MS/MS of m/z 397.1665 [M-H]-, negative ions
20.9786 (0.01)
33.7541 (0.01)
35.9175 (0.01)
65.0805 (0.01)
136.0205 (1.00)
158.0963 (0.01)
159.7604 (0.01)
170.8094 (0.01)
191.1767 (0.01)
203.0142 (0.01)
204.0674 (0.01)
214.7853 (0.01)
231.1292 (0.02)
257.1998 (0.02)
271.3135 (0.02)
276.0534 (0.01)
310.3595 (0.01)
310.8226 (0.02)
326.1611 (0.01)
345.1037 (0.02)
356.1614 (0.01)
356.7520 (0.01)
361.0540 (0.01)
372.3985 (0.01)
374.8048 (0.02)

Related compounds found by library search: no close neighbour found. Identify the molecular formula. C21H23FN4O3. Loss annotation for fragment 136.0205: C14H19N3O2. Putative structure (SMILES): O1C(C)Cc2c(C(=O)N3CCC(Oc4ccc(C#N)cc4F)CC3)n[nH]c2C1C. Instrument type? Bruker timsTOF Pro 2. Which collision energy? 20 eV. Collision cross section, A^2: 213.9.
